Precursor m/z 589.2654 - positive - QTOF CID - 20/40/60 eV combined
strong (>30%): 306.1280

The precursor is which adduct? [2M+Na]+
Neutral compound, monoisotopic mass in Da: 283.1384
Molecular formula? C15H19F2NO2
